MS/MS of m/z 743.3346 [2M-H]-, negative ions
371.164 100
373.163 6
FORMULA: C20H25ClN4O
PRECURSOR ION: C40H49Cl2N8O2-
INSTRUMENT: Bruker timsTOF Pro 2
COLLISION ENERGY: 20 eV
CCS: 269.8
